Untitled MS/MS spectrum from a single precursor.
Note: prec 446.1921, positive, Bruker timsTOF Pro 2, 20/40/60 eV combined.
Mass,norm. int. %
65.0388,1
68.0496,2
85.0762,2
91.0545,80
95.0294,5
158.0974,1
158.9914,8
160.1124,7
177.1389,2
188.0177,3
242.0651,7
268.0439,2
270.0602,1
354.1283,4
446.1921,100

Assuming [M+H]+, what neutral mass results? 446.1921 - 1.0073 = 445.1848 Da.
Formula: C23H28FN3O3S, +2.9 ppm, RDBE 11 (one of 165 candidates at 10 ppm).
Subformula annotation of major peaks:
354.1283 C16H21FN3O3S+, loss of toluene (C7H8)
242.0651 C11H13FNO2S+, loss of C12H16N2O
188.0177 C7H7FNO2S+, loss of C16H22N2O
160.1124 C11H14N+, loss of C12H15FN2O3S
158.9914 C6H4FO2S+, loss of C17H25N3O
95.0294 C6H4F+, loss of C17H25N3O3S
91.0545 C7H7+, loss of C16H22FN3O3S; benzyl/tropylium
On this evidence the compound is N-(1-benzylpyrrolidin-3-yl)-1-(4-fluorobenzenesulfonyl)piperidine-3-carboxamide (C23H28FN3O3S), SMILES O=C(NC1CCN(Cc2ccccc2)C1)C1CCCN(S(=O)(=O)c2ccc(F)cc2)C1.
